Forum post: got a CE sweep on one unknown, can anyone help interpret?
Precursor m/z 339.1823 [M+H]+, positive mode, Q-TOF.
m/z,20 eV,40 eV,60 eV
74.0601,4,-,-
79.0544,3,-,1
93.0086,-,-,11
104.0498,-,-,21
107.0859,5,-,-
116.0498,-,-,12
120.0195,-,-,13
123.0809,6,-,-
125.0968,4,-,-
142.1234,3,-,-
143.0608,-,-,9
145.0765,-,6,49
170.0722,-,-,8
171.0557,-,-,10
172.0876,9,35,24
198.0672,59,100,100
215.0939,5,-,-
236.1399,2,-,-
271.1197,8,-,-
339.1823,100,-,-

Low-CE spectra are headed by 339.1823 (C19H23N4O2+); high-CE spectra are headed by 198.0672 (C11H8N3O+).
fragments: 198.0672 C11H8N3O+; 172.0876 C10H10N3+; 145.0765 C9H9N2+; 120.0195 C5H2N3O+; 116.0498 C8H6N+; 104.0498 C7H6N+
formula: C19H22N4O2
name: 3-(2-cyclopropyloxan-4-yl)-1-(2-phenylpyrimidin-5-yl)urea
smiles: O=C(Nc1cnc(-c2ccccc2)nc1)NC1CCOC(C2CC2)C1
